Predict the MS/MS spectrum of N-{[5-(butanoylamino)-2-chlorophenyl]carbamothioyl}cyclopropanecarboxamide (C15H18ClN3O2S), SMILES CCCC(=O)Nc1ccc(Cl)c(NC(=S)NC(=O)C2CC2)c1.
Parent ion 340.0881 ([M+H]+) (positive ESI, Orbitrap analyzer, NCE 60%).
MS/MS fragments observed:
41.039 (9), 43.054 (9), 44.013 (16), 69.033 (41), 71.049 (13), 86.060 (17), 108.068 (6), 127.018 (17), 133.063 (2), 143.037 (16), 150.024 (20), 168.032 (3), 184.993 (100), 255.035 (14)
